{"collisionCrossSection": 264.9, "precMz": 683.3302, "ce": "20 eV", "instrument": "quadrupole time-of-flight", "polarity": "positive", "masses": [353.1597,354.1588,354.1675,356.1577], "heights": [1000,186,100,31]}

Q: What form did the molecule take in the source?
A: [2M+Na]+
Q: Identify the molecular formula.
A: C17H22N4O3
